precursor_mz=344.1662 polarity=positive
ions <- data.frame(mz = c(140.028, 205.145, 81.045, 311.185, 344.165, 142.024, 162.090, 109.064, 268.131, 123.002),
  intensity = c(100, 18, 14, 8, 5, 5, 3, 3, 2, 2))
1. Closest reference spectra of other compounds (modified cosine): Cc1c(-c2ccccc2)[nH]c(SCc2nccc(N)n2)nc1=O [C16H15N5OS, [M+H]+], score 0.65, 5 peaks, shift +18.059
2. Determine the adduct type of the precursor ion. [M+H]+
3. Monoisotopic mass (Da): 343.1579
4. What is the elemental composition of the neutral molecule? C16H21N7S
5. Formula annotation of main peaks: 205.145 C11H17N4+; 140.028 C5H6N3S+; 81.045 C4H5N2+
6. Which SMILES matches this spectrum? CCCCc1c(C)nc2nc(SCc3nccc(N)n3)nn2c1C
7. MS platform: Bruker timsTOF Pro 2
8. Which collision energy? 40 eV
9. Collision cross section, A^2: 188.2
